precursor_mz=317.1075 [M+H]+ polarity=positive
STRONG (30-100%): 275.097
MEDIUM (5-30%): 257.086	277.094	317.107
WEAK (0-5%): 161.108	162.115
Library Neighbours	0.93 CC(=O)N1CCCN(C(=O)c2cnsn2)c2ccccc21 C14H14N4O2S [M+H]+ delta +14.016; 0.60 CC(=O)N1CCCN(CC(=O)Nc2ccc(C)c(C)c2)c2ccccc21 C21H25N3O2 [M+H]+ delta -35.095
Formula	C15H16N4O2S
Fragments	275.097 C13H15N4OS+, 257.086 C13H13N4S+, 161.108 C10H13N2+
Rdbe	10
Smiles	CC(=O)N1CC(C)CN(C(=O)c2cnsn2)c2ccccc21
Instrument	Bruker timsTOF Pro 2
Collision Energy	20 eV
Ccs	163.6
